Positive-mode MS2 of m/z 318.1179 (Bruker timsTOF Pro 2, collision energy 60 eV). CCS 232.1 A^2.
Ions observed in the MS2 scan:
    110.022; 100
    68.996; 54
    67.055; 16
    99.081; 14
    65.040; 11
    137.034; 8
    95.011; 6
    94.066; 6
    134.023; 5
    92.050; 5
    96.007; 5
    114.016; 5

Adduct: [M+H]+
Formula: C12H14F3N5O2
Smiles: n1c(C2(OC)CCCC2)noc1-c1nnn(C)c1C(F)(F)F
